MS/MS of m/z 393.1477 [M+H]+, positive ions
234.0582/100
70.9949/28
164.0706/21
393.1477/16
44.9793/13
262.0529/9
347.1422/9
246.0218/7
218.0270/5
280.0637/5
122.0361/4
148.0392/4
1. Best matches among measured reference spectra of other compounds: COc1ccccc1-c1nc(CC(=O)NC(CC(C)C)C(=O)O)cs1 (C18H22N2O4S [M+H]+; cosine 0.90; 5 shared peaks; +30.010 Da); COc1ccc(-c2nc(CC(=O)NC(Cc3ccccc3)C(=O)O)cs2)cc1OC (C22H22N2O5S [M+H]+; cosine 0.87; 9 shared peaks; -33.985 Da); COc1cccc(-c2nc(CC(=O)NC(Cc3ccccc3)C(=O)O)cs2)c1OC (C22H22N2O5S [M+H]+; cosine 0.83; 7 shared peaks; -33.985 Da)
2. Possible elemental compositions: C19H24N2O5S (-0.4 ppm), C11H24Cl2F2N8O (-3.6 ppm), C14H19F3N6O4 (-4.0 ppm); 75 CHNOPSFCl formulas within 5 ppm
3. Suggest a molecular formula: C19H24N2O5S
4. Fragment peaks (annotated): 347.1422 C18H23N2O3S+; 262.0529 C13H12NO3S+; 246.0218 C12H8NO3S+; 234.0582 C12H12NO2S+; 218.0270 C11H8NO2S+
5. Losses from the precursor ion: CH2O2 (formic acid (or H2O + CO)) to 347.1422
6. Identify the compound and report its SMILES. COc1cccc(-c2nc(CC(=O)NC(CC(C)C)C(=O)O)cs2)c1OC
7. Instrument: Orbitrap ID-X, MSn scans merged into one pseudo-MS2
8. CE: merged NCE 20/30/40/60
